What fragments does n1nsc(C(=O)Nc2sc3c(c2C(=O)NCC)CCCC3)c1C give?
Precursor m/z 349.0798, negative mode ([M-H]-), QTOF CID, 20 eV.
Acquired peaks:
weak	205.0439 [C10H9N2OS-] / 232.0674 [C12H12N2OS-] / 321.0730
medium	70.9961 / 233.0751 [C12H13N2OS-] / 250.0361
strong	249.0703 [C12H13N2O2S-] / 261.1069 / 349.0799 [C15H17N4O2S2-]
